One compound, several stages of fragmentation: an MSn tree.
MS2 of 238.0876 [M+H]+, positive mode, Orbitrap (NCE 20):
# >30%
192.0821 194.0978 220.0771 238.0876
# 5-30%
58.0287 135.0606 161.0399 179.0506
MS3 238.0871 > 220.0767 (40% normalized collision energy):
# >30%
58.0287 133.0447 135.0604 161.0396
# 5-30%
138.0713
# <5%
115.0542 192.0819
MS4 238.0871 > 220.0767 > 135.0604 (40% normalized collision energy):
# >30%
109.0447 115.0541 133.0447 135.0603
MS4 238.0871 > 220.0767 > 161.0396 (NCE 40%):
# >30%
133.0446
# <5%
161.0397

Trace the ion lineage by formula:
C12H13FNO3+ -(H2O)-> C12H11FNO2+ -(C3H3NO2)-> C9H8F+
C12H13FNO3+ -(H2O)-> C12H11FNO2+ -(C2H5NO)-> C10H6FO+
Formula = C12H12FNO3
Smiles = CN1C(=O)CC(C(=O)O)C1c1ccc(F)cc1
